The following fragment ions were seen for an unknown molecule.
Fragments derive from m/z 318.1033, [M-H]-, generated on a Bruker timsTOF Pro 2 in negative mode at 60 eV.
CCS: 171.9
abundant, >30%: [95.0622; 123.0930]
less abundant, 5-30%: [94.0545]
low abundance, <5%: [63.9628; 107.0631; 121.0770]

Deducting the [M-H]- adduct from the precursor gives 318.1033 + 1.0073 = 319.1106 Da.
formula_candidates=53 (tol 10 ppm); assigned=C14H17N5O2S; error=+0.9 ppm; rdbe=9
Which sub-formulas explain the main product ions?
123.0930 C7H11N2-, loss of C7H5N3O2S
95.0622 C5H7N2-, loss of C9H9N3O2S
94.0545 C5H6N2-, loss of C9H10N3O2S
Fragments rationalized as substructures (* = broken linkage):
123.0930 *c1c(C)nn(CC)c1C
95.0622 *c1c(C)nn(*)c1C
94.0545 *c1c(C)nn(*)c1C
Verdict: CCn1nc(C)c(S(=O)(=O)Nc2cnn3ccccc23)c1C (formula C14H17N5O2S).
